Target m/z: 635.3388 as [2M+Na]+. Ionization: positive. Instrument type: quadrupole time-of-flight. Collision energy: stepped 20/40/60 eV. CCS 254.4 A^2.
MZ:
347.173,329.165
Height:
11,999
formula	C17H23FN2O2
precursor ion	C34H46F2N4NaO4+
rdbe	7
